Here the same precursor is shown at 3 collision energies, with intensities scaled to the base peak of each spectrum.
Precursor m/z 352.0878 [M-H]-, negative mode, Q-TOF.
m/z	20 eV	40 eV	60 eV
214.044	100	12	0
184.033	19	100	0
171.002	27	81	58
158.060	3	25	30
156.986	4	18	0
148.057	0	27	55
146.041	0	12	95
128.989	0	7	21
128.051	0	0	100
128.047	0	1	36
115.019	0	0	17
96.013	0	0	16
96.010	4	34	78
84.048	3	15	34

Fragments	214.044 C10H10ClFNO-; 184.033 C9H8ClFN-; 171.002 C8H5ClFO-; 158.060 C10H8NO-; 156.986 C7H3ClFO-; 148.057 C9H7FN-; 146.041 C9H5FN-; 115.019 C8H3O-
Formula	C16H17ClFN3O3
Smiles	Cc1cc(CNC(=O)N2CCOC(c3ccc(F)c(Cl)c3)C2)on1
